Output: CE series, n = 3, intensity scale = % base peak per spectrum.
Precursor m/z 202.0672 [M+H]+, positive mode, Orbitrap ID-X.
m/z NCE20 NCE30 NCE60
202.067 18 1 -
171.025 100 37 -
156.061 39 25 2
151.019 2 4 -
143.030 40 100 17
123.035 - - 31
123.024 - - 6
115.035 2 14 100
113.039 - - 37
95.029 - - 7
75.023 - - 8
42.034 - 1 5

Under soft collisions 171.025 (C8H5F2O2+) leads; under hard collisions 115.035 (C6H5F2+) leads.
FRAGMENTS: 171.025 C8H5F2O2+; 156.061 C8H8F2N+; 143.030 C7H5F2O+; 115.035 C6H5F2+
FORMULA: C9H9F2NO2
SMILES: CNC(C(=O)O)c1ccc(F)cc1F
